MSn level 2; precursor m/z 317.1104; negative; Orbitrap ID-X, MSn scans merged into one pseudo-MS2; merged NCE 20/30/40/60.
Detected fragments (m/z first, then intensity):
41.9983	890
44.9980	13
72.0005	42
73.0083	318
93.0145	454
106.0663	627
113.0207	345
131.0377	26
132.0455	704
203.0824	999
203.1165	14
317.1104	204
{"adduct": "[M-H]-", "formula": "C17H16F2N2O2", "smiles": "CCNC(=O)c1ccc(C)c(NC(=O)c2cccc(F)c2F)c1"}
